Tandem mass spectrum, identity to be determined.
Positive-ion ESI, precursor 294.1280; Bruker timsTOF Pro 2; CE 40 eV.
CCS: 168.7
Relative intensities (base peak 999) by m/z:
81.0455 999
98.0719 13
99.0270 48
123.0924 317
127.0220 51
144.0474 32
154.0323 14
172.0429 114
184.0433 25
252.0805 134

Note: [M+H]+ assumed; M = 294.1280 - 1.0073 = 293.1207 Da.
formula_candidates=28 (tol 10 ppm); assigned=C14H19N3O2S; error=+3.2 ppm; rdbe=7
Candidate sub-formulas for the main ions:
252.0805 C11H14N3O2S+, loss of propene (C3H6)
172.0429 C7H10NO2S+, loss of C7H10N2
127.0220 C6H7OS+, loss of C8H13N3O
123.0924 C7H11N2+, loss of C7H9NO2S
81.0455 C4H5N2+, loss of C10H15NO2S
Annotated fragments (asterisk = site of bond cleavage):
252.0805 *n1ccc(CN2C(=O)CC3(CCSC3)C2=O)n1
172.0429 *N1C(=O)CC2(CCSC2)C1=O
123.0924 *Cc1ccn(C(C)C)n1
81.0455 *Cc1ccn(*)n1
Record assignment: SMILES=CC(C)n1ccc(CN2C(=O)CC3(CCSC3)C2=O)n1; formula=C14H19N3O2S
